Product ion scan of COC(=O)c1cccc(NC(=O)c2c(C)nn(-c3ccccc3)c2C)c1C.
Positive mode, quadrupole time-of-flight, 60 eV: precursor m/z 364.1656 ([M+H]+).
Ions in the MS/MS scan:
77.039:23% 103.055:16% 104.051:15% 117.058:29% 118.065:32% 130.066:41% 199.087:100%
Ion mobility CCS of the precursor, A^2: 189.3
